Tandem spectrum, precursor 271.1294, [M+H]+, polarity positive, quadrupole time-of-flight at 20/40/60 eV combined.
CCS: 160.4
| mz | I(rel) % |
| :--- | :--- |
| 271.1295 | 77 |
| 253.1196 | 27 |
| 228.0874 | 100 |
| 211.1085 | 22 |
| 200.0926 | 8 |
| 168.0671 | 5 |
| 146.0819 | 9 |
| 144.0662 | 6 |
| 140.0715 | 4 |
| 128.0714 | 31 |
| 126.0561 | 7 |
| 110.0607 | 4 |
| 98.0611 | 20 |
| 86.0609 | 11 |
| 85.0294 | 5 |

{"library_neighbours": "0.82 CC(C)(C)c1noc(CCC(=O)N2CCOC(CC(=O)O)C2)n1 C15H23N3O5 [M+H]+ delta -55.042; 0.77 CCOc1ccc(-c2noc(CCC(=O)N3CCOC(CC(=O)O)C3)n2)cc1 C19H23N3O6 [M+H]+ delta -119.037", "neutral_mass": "270.1216", "candidate_formulas": "C8H14F4N6 (+1.9 ppm), C12H18N2O5 (+2.0 ppm), C13H19FN2OS (+7.1 ppm), C11H19N4O2P (-9.0 ppm); 22 CHNOPSFCl formulas within 10 ppm", "formula": "C12H18N2O5", "fragments": "253.1196 C12H17N2O4+; 228.0874 C10H14NO5+; 128.0714 C6H10NO2+", "groups": "carboxylic acid, amide, lactam, morpholine", "smiles": "N1(C)CC(C(=O)N2CCOC(CC(=O)O)C2)CC1=O"}
